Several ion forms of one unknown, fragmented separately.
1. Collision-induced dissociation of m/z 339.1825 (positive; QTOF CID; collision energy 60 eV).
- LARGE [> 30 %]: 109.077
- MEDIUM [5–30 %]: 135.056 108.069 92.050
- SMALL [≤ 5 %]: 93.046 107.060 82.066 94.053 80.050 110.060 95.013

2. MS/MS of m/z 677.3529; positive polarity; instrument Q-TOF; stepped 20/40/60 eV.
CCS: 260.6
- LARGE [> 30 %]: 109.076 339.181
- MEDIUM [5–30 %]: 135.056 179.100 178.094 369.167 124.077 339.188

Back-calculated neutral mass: 338.1752 from 339.1825 as [M+H]+, 338.1728 from 677.3529 as [2M+H]+.
Q: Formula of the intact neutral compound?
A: C19H22N4O2
Q: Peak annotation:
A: from the [M+H]+ precursor, 135.056 C7H7N2O+; 109.077 C6H9N2+; 108.069 C6H8N2+; 93.046 C5H5N2+; 92.050 C6H6N+
Q: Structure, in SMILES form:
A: Cc1cnccc1NC(=O)NCc1ccc(CN2CCCC2=O)cc1
Q: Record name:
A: 3-(3-methylpyridin-4-yl)-1-({4-[(2-oxopyrrolidin-1-yl)methyl]phenyl}methyl)urea
